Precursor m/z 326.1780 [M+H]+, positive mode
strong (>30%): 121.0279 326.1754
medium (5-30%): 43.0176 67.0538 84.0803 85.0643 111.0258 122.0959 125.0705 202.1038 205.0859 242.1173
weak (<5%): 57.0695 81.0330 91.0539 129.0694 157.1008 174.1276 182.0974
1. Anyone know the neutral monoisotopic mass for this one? 325.1712
2. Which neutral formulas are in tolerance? C15H29F2NS2 (-0.7 ppm), C12H28ClN5OS (+1.3 ppm), C17H27NO3S (-1.4 ppm), C10H21F6N5 (+1.9 ppm), C14H28FNO4S (-4.9 ppm); 12 CHNOPSFCl formulas within 5 ppm
3. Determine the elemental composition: C17H27NO3S
4. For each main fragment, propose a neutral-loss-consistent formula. 129.0694 C10H9+; 57.0695 C4H9+; 43.0176 C2H3O+
5. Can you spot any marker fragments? 91.0539 = benzyl/tropylium; 57.0695 = butyl cation
6. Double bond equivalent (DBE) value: 5
7. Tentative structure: CCCCOc1ccc(S(=O)(=O)N2CCCC2)cc1C(C)C
8. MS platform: Orbitrap ID-X
9. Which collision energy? NCE 20/45/60 merged
